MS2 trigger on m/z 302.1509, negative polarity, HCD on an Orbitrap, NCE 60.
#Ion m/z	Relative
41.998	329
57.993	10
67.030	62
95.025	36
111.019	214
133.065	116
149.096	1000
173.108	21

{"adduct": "[M-H]-", "candidate_formulas": "C16H21N3O3 (-0.4 ppm), C12H25F3NO2P (+2.2 ppm), C13H22FN3O4 (-4.1 ppm); 12 CHNOPSFCl formulas within 5 ppm", "formula": "C16H21N3O3", "diagnostic_ions": "41.998 = cyanate", "smiles": "Cc1nonc1NC(=O)C(C)Oc1ccc(C(C)(C)C)cc1"}
